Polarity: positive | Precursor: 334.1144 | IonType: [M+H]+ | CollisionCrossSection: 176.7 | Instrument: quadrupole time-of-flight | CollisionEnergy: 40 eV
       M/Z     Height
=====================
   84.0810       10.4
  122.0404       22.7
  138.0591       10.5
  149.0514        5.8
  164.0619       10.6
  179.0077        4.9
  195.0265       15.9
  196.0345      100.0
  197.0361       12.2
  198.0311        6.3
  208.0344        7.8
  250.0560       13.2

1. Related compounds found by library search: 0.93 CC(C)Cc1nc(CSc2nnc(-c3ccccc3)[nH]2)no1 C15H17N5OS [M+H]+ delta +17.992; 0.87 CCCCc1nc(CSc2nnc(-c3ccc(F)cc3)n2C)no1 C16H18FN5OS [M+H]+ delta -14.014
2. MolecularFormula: C15H16FN5OS
3. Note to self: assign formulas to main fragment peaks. 250.0560 C10H9FN5S+; 208.0344 C9H7FN3S+; 196.0345 C8H7FN3S+; 179.0077 C8H4FN2S+; 164.0619 C8H7FN3+
4. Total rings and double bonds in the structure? 10
5. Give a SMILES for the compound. CC(C)Cc1nc(CSc2nnc(-c3ccccc3F)[nH]2)no1
